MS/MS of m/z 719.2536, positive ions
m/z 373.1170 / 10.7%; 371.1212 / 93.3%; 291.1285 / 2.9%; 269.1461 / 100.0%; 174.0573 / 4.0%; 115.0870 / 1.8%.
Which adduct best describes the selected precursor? [2M+Na]+
Monoisotopic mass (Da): 348.1319
Which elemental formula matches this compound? C15H22F2N2O3S
Formula, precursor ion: C30H44F4N4NaO6S2+
Main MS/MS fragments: 371.1212 C15H22F2N2NaO3S+, 269.1461 C14H19F2N2O+
Compute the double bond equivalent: 5
Candidate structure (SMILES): S(C)(=O)(=O)CC(C)N(C)C(=O)NCC(C)c1ccc(F)c(F)c1
Which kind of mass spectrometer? Bruker timsTOF Pro 2
Collision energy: 60 eV
CCS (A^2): 246.8
